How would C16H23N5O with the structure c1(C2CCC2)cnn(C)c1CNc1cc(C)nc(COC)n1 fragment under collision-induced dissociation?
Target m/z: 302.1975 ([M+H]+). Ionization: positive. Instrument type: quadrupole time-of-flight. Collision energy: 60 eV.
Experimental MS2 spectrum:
66.035 5
77.039 10
80.050 52
91.055 4
92.050 11
93.045 16
93.058 38
94.066 56
95.061 8
105.045 58
106.053 25
109.077 7
119.061 7
121.076 100
122.076 12
133.077 11
CCS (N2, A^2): 180.8
